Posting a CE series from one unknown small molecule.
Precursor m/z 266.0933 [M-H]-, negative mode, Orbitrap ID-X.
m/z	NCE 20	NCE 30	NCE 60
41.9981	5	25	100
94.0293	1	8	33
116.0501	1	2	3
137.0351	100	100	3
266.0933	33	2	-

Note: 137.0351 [C6H5N2O2-] is the top peak at low CE, replaced by 41.9981 [CNO-] once the energy is high.
{"fragments": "137.0351 C6H5N2O2-, 94.0293 C5H4NO-, 41.9981 CNO-", "formula": "C15H13N3O2", "smiles": "O=C(NCc1cc2ccccc2[nH]1)c1cc[nH]c(=O)c1"}
